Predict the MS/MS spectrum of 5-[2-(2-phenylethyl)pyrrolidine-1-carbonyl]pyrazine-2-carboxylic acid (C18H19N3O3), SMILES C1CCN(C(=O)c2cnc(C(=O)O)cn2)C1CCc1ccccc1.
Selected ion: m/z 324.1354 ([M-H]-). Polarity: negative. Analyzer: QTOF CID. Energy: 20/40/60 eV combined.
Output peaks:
280.147	100	C17H18N3O-
324.136	25	C18H18N3O3-
252.152	22	C16H18N3-
79.030	7	C4H3N2-
200.107	5	C13H14NO-
225.140	4
110.036	3
122.036	2	C5H4N3O-
106.018	2	C5H2N2O-
CCS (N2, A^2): 183.5
